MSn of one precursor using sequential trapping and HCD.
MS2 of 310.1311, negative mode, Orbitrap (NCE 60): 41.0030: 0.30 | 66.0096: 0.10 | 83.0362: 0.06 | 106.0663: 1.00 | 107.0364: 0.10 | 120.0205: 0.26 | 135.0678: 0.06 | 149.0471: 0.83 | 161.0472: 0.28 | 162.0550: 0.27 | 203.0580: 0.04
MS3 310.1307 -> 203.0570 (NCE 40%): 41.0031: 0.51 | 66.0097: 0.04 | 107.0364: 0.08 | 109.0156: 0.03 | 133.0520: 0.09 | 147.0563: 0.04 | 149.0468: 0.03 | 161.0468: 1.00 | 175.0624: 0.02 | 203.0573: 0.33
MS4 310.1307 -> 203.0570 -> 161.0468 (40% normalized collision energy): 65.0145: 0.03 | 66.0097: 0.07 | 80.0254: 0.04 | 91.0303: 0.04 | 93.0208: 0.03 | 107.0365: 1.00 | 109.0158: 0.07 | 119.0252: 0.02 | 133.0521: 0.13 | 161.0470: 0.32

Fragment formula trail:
C16H16N5O2- -(C7H9N)-> C9H7N4O2- -(C2H2O)-> C7H5N4O-
ADDUCT: [M-H]-
FORMULA: C16H17N5O2
SMILES: Cc1ccc(NC(=O)CCc2c(C)nc3nc[nH]n3c2=O)cc1
